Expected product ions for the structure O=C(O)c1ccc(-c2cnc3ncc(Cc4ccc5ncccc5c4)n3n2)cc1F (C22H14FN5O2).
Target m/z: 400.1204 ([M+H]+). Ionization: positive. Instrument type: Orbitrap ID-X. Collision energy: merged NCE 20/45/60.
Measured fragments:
58.065:6 142.065:11 143.073:37 154.065:5 166.065:26 167.073:35 168.068:8 169.076:18 181.076:34 191.060:2 207.079:4 208.087:39 235.098:10 354.115:8 373.109:5 382.110:8 400.120:100
